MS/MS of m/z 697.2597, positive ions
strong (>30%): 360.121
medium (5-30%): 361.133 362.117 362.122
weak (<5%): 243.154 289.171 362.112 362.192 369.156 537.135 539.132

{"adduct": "[2M+Na]+", "formula": "C17H23NO4S", "instrument": "Bruker timsTOF Pro 2", "collision_energy": "40 eV", "ccs": "259.2"}
